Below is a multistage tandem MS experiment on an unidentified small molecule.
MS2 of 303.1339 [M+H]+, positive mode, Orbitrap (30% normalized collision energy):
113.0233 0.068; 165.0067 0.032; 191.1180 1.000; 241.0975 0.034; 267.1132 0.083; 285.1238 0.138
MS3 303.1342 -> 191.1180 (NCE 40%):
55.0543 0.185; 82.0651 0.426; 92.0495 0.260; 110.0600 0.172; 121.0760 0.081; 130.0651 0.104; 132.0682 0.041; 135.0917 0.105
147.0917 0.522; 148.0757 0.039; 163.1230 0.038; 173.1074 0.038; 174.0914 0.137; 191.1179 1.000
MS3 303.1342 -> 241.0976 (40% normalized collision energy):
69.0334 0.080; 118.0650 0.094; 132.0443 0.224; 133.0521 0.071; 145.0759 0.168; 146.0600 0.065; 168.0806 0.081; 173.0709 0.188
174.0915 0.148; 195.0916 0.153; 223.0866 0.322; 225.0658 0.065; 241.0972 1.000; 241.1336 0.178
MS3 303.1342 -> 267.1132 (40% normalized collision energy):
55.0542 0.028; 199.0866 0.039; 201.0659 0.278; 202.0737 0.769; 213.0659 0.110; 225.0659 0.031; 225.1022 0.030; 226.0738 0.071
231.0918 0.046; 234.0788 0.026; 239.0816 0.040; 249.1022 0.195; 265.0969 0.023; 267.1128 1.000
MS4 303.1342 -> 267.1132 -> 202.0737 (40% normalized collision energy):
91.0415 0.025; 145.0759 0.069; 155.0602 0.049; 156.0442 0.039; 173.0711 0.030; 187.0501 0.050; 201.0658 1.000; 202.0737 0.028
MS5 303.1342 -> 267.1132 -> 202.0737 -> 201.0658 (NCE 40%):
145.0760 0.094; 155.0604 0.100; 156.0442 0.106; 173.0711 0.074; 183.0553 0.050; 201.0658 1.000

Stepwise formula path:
C16H19N2O4+ -(C5H4O3)-> C11H15N2O+
C16H19N2O4+ -(C2H6O2)-> C14H13N2O2+
C16H19N2O4+ -(H4O2)-> C16H15N2O2+ -(C5H5)-> C11H10N2O2+ -(H)-> C11H9N2O2+
- What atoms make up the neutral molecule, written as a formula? C16H18N2O4
- Can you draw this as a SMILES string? O=C1CCCCN1c1cccc(NC(=O)C2(C(=O)O)CC2)c1
